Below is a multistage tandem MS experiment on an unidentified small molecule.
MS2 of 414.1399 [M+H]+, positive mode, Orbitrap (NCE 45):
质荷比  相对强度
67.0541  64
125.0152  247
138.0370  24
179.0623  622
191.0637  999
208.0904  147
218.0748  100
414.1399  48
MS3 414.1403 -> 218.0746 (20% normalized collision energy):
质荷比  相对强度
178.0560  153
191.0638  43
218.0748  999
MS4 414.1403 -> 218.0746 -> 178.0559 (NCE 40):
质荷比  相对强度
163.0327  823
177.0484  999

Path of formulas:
C22H25ClN3OS+ -(C11H13ClO)-> C11H12N3S+ -(C2H2N)-> C9H10N2S+
Candidate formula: C22H24ClN3OS
Inferred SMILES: s1cccc1-c1cn(C)c(CCNC(=O)C2(c3ccc(Cl)cc3)CCCC2)n1
